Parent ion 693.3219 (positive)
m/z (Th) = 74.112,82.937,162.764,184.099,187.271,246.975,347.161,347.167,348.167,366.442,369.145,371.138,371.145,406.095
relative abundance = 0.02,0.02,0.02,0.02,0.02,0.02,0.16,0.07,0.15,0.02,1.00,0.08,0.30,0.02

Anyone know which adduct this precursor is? [2M+H]+. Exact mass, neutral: 346.1560. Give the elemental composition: C18H23ClN4O. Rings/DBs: 9. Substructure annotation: tertiary amine; benzene ring; pyrrolidine; aryl chloride. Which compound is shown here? 3-{[3-(2-chlorophenoxy)pyrrolidin-1-yl]methyl}-5-cyclobutyl-4-methyl-4H-1,2,4-triazole. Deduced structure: C1CC(c2nnc(CN3CCC(Oc4ccccc4Cl)C3)n2C)C1. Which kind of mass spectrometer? Bruker timsTOF Pro 2. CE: 20/40/60 eV combined. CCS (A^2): 244.3.
